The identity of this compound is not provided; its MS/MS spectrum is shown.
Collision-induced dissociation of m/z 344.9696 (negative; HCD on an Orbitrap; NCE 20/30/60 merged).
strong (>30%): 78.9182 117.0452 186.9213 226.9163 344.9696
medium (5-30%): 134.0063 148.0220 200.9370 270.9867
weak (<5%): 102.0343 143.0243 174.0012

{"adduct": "[M-H]-", "formula": "C15H11BrN2OS", "name": "2-[(4-bromophenyl)sulfanyl]-N-(4-cyanophenyl)acetamide", "smiles": "N#Cc1ccc(NC(=O)CSc2ccc(Br)cc2)cc1"}
